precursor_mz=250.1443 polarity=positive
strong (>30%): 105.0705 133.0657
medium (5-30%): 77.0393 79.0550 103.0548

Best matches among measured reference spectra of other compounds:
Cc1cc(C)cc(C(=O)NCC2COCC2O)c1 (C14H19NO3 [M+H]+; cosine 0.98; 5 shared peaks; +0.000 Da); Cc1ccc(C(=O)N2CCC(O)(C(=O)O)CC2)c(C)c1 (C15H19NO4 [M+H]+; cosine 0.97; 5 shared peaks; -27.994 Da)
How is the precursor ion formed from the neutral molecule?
[M+H]+
Candidate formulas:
C14H19NO3 (+2.1 ppm), C11H20FNO4 (-2.5 ppm), C12H21F2NS (+3.0 ppm), C8H20N5O2P (+6.3 ppm); 8 CHNOPSFCl formulas within 10 ppm
Best-fit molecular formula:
C14H19NO3
Fragmentation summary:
133.0657 C9H9O+; 105.0705 C8H9+; 77.0393 C6H5+
From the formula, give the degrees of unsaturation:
6
Groups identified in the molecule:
carboxylic acid, amide, benzene ring
Molecule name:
4-[(2,6-dimethylphenyl)formamido]-3-methylbutanoic acid
Structure, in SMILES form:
Cc1cccc(C)c1C(=O)NCC(C)CC(=O)O
Instrument:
Bruker timsTOF Pro 2
Which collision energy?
20/40/60 eV combined
CCS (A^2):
155.5
